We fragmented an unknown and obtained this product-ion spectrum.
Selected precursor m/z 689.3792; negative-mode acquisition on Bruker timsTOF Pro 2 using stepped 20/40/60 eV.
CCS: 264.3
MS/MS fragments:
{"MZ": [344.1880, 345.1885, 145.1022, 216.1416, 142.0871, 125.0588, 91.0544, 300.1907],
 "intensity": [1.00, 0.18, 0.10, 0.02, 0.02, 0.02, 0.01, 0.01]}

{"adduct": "[2M-H]-", "formula": "C20H27NO4", "smiles": "O=C(O)c1ccccc1CC1CCN(C(=O)CC2CCCCO2)CC1"}
